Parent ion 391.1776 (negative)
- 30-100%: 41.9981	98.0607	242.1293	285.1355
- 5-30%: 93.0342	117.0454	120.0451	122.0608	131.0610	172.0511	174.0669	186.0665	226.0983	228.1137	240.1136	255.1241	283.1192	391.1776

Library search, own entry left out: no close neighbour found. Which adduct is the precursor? [M-H]-. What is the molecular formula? C22H24N4O3. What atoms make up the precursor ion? C22H23N4O3-. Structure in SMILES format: c1cccc(CNC(=O)C2CCCN(C(=O)c3ccc4[nH]ncc4c3)C2)c1OC. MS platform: Orbitrap ID-X. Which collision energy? NCE 45%.
